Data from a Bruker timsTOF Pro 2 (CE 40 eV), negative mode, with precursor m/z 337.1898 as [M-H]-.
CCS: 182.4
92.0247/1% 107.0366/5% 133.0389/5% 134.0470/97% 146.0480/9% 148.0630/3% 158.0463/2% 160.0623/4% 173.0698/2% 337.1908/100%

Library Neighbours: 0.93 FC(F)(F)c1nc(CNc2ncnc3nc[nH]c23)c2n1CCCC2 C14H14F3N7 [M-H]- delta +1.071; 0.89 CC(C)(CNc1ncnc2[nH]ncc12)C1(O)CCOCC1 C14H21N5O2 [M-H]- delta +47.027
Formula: C17H22N8
Fragments: 160.0623 C7H6N5-, 148.0630 C6H6N5-, 146.0480 C6H4N5-, 134.0470 C5H4N5-, 133.0389 C5H3N5-
Smiles: c1nc(N2CCCC(c3nnc4n3CCCCC4)C2)c2[nH]cnc2n1
